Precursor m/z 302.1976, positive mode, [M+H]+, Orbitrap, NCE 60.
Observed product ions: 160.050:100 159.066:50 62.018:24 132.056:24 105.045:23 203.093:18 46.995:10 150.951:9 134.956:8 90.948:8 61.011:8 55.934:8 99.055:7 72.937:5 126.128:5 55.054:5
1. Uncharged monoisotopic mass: 301.1903
2. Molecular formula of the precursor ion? C16H24N5O+
3. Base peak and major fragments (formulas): 203.093 C10H11N4O+, 160.050 C8H6N3O+, 159.066 C8H7N4+, 132.056 C7H6N3+, 99.055 C4H7N2O+
4. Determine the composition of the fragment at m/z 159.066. C8H7N4+
5. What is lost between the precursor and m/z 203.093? C6H13N
6. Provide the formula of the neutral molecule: C16H23N5O
7. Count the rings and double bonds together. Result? 8
8. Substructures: amide, tertiary amine, aniline nitrogen, pyridine, piperidine, pyrazole
9. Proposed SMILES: c1cccn2nc(N)c(C(=O)NCCN3CCCC(C)C3)c12
